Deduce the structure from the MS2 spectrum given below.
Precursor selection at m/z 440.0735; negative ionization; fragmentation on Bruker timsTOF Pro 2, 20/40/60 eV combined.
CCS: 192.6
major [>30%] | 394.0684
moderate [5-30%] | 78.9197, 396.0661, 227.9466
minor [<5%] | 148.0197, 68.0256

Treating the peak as [M+HCOO]- leaves a neutral of 440.0735 - 44.9982 = 395.0753 Da.
Elemental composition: C16H19BrFN5O, -1.0 ppm, RDBE 9.
Product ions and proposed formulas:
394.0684 C16H18BrFN5O-, loss of formic acid from the adduct (CH2O2)
227.9466 C8H4BrFNO-, loss of C9H16N4O2
78.9197 Br-, loss of C17H20FN5O3; bromide
The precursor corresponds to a C16H19BrFN5O species with structure O=C(NCc1cc(F)ccc1Br)N1CCCC(Cn2ccnn2)C1.
